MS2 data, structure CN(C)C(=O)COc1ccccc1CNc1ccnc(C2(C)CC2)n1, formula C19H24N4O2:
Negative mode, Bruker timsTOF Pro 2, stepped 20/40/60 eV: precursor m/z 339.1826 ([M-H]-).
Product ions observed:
Peak m/z	Int.	label
105.036	3	C7H5O-
133.030	5	C8H5O2-
133.077	4	C8H9N2-
148.088	35	C8H10N3-
190.089	3	C11H12NO2-
238.135	68	C15H16N3-
252.115	10	C15H14N3O-
266.129	24	C16H16N3O-
294.126	15	C17H16N3O2-
295.135	2	C17H17N3O2-
339.183	100	C19H23N4O2-
CCS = 186.7
